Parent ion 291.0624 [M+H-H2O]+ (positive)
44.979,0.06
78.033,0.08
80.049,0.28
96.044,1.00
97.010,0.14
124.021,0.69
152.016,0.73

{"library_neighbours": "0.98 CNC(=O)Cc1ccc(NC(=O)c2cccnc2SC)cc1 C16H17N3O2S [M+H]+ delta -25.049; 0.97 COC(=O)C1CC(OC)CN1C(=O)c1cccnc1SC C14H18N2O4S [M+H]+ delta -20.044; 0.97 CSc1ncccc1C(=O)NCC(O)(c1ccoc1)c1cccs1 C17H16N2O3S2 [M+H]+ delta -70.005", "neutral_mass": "308.0653", "formula": "C14H16N2O2S2", "fragments": "152.016 C7H6NOS+; 124.021 C6H6NS+; 97.010 C5H5S+; 80.049 C5H6N+; 78.033 C5H4N+; 44.979 CHS+", "groups": "amide, alcohol, thioether, pyridine, thiophene", "smiles": "CSc1ncccc1C(=O)NCC(C)(O)c1cccs1", "instrument": "Orbitrap ID-X", "collision_energy": "60% (normalized)"}
